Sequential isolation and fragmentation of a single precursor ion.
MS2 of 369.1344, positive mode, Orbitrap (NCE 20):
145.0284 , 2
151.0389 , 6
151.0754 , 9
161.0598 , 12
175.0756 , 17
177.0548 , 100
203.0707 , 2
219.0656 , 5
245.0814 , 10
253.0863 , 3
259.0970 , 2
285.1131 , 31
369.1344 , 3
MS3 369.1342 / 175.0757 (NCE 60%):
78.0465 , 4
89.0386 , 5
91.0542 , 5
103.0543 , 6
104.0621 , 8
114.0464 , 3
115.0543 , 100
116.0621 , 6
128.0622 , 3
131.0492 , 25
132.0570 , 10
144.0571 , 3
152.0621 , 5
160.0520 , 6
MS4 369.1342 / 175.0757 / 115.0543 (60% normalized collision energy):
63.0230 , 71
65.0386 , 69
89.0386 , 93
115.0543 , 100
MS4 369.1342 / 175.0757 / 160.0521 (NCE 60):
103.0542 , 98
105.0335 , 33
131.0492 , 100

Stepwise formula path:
C21H21O6+, minus C10H10O4 gives C11H11O2+, minus C2H4O2 gives C9H7+
C21H21O6+, minus C10H10O4 gives C11H11O2+, minus CH3 gives C10H8O2+
1. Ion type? [M+H]+
2. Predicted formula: C21H20O6
3. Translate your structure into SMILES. COc1cc(C=CC(=O)CC(=O)C=Cc2ccc(O)c(OC)c2)ccc1O
4. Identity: curcumin
